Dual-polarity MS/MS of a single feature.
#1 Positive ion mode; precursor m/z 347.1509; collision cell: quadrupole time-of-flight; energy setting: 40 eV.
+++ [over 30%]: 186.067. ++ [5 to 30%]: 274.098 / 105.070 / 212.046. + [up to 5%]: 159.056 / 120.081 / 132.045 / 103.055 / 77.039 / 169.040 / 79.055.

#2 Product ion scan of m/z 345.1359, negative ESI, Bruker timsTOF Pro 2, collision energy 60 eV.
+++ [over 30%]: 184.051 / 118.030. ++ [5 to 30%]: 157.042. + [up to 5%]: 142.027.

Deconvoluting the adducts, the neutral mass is 346.1436 from 347.1509 as [M+H]+; 346.1432 from 345.1359 as [M-H]-.
Formula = C20H18N4O2
Fragments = from the [M-H]- precursor, 184.051 C10H6N3O-
Smiles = CNC(=O)CC(Nc1ncnc2c1oc1ccccc12)c1ccccc1
